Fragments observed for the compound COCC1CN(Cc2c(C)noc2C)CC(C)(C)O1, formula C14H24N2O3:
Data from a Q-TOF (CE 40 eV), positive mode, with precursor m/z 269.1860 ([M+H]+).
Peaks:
>30%: m/z 110.061 [C6H8NO+]
5-30%: m/z 68.051 [C4H6N+]	84.082 [C5H10N+]	128.108 [C7H14NO+]	160.134 [C8H18NO2+]
<5%: m/z 86.097 [C5H12N+]
Ion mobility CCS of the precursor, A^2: 164.5
